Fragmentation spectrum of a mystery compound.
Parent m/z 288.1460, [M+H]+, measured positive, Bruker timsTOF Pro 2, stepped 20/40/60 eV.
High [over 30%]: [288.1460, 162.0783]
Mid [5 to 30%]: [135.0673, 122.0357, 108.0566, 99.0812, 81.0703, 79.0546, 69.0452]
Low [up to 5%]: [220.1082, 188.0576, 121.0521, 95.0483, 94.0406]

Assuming [M+H]+, subtracting the adduct gives 288.1460 - 1.0073 = 287.1387 Da for the neutral.
Only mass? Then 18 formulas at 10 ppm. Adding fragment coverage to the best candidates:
C14H17N5O2 +1.7 ppm, 100%
C11H18FN5O3 -2.2 ppm, 97%
C12H22N3O3P -4.0 ppm, 97%
C13H22ClN3O2 -4.6 ppm, 91%
C9H17F4N5O +6.3 ppm, 84%
Scoring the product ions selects C14H17N5O2 (mass error +1.7 ppm, RDBE 9).
Observed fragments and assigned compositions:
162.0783 C7H8N5+, loss of C7H10O2
122.0357 C5H4N3O+, loss of C9H14N2O
108.0566 C5H6N3+, loss of C9H12N2O2
99.0812 C6H11O+, loss of C8H7N5O
81.0703 C6H9+, loss of C8H9N5O2
79.0546 C6H7+, loss of C8H11N5O2
69.0452 C3H5N2+, loss of C11H13N3O2
Assign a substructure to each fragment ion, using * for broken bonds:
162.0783 *Nc1cncnc1-n1cccn1
122.0357 *C(=O)Nc1cncnc1*
99.0812 *C1CCC(CC)O1
69.0452 *n1cccn1
We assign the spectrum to 5-ethyl-N-[4-(1H-pyrazol-1-yl)pyrimidin-5-yl]oxolane-2-carboxamide, formula C14H17N5O2, SMILES CCC1CCC(C(=O)Nc2cncnc2-n2cccn2)O1.
